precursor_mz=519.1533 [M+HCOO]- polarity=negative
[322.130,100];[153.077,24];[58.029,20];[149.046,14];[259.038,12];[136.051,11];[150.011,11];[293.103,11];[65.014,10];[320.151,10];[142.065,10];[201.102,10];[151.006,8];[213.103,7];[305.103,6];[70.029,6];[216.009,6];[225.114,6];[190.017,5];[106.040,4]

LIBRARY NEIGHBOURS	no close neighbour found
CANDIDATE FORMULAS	C23H27N2O7P (-1.0 ppm), C22H32Cl2F4S (+2.8 ppm), C25H23ClN6O2 (-4.2 ppm); 170 CHNOPSFCl formulas within 5 ppm
FORMULA	C25H23ClN6O2
NAME	4-[7-(4-CHLOROPHENYL)-8-OXO-7H,8H-[1,2,4]TRIAZOLO[4,3-A]PYRAZIN-3-YL]-N-[2-(1H-INDOL-3-YL)ETHYL]BUTANAMIDE
SMILES	O=C(CCCc1nnc2c(=O)n(-c3ccc(Cl)cc3)ccn12)NCCc1c[nH]c2ccccc12
INSTRUMENT	Orbitrap ID-X
COLLISION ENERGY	NCE 60
